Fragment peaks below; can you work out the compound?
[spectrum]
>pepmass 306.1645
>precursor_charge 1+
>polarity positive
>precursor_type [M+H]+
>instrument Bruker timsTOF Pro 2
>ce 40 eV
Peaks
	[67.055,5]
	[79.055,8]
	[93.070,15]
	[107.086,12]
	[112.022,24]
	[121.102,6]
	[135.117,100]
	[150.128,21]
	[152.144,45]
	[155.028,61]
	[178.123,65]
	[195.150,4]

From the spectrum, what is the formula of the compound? C16H23N3OS
What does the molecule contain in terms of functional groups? urea, thiazole
Canonical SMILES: O=C(NCCc1nccs1)N1CC2CC3CC(C2)CC1C3
